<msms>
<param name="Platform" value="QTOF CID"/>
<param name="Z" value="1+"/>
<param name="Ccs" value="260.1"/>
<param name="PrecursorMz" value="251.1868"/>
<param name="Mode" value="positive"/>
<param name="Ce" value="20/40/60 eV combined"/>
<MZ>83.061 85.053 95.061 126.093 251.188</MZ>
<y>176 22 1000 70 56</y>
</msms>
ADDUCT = [M+H]+
FORMULA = C13H22N4O
NAME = [(4-cyclopropylmorpholin-2-yl)methyl][(1-methyl-1H-imidazol-5-yl)methyl]amine
SMILES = Cn1cncc1CNCC1CN(C2CC2)CCO1
